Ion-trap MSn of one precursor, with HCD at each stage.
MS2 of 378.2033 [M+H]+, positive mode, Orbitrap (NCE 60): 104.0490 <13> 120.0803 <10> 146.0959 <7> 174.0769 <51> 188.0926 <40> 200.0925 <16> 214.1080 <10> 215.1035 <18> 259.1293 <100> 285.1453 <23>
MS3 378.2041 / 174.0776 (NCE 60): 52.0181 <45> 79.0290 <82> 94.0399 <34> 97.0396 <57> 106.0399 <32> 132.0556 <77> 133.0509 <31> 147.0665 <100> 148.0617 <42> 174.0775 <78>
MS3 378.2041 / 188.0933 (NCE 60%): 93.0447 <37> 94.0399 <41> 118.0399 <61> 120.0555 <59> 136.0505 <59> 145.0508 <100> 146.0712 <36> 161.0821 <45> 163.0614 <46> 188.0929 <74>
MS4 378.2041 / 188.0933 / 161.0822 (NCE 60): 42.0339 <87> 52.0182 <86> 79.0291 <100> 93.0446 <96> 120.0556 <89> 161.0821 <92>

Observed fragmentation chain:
C20H24N7O+, minus C12H16N2O gives C8H8N5+
C20H24N7O+, minus C11H14N2O gives C9H10N5+, minus CHN gives C8H9N4+
1. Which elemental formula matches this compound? C20H23N7O
2. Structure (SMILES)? c1ccc(N2CCN(c3nc(N4CCOCC4)c4nccnc4n3)CC2)cc1
